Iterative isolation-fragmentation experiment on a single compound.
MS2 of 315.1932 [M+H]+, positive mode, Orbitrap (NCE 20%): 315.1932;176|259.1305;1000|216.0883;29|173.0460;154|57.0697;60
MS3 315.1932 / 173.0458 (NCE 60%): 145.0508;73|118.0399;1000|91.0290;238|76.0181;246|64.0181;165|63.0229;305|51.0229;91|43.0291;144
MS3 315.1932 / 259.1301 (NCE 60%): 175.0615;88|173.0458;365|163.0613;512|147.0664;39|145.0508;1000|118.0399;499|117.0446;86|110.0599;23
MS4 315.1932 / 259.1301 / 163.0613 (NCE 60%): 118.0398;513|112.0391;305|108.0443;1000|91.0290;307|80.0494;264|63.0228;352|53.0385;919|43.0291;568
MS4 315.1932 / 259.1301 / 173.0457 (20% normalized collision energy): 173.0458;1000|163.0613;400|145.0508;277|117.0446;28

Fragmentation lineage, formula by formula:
C16H23N6O+, minus C8H18N2 gives C8H5N4O+
C16H23N6O+, minus C4H8 gives C12H15N6O+, minus C4H10N2 gives C8H5N4O+
Q: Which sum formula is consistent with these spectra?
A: C16H22N6O
Q: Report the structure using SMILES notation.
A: CC(C)(C)N1CCN(C(=O)c2ccc(-c3nc[nH]n3)nc2)CC1
